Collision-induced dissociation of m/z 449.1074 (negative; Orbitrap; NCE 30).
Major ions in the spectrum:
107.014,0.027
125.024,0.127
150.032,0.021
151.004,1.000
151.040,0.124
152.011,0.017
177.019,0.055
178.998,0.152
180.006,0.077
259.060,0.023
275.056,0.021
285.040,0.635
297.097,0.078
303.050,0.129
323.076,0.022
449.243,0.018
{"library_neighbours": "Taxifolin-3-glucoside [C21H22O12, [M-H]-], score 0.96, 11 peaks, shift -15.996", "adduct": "[M-H]-", "candidate_formulas": "C24H20FN2O4P (+0.5 ppm), C16H30ClF2N2O2PS2 (+0.9 ppm), C21H21F3N4S2 (-2.9 ppm), C21H22O11 (-3.4 ppm), C23H16F6N2O (-4.5 ppm); 165 CHNOPSFCl formulas within 5 ppm", "formula": "C21H22O11", "fragments": "285.040 C15H9O6-, 178.998 C8H3O5-, 151.004 C7H3O4-", "np_class": "Shikimates and Phenylpropanoids / Flavonoids / Dihydroflavonols", "smiles": "CC1OC(OC2C(=O)c3c(O)cc(O)cc3OC2c2ccc(O)c(O)c2)C(O)C(O)C1O", "name": "Astilbin"}
